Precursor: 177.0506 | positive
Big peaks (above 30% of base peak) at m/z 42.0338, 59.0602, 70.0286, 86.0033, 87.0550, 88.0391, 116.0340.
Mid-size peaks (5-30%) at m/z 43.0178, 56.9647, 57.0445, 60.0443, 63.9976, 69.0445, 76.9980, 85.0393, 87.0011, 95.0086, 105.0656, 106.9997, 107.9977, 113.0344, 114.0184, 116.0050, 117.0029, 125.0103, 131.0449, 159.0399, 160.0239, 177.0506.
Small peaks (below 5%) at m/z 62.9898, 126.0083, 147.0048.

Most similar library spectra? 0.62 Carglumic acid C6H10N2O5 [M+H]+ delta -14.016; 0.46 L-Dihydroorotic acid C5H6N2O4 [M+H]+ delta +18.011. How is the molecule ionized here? [M+H]+. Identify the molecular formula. C5H8N2O5. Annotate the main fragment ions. 116.0340 C4H6NO3+, 105.0656 C3H9N2O2+, 88.0391 C3H6NO2+, 87.0550 C3H7N2O+, 70.0286 C3H4NO+, 59.0602 C2H7N2+, 43.0178 C2H3O+, 42.0338 C2H4N+. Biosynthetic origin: Amino acids and Peptides / Small peptides / Aminoacids. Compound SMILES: NC(CNC(=O)C(=O)O)C(=O)O. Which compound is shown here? Dencichin. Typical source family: Fabaceae. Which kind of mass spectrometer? Orbitrap ID-X, MSn scans merged into one pseudo-MS2. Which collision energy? stepped or merged NCE 15/20/40/60.
